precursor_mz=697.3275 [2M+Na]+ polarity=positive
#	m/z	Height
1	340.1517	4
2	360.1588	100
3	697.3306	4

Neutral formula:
C18H24FNO4
Key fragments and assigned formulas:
340.1517 C18H23NNaO4+
Instrument:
Bruker timsTOF Pro 2
Collision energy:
stepped 20/40/60 eV
CCS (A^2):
259.6
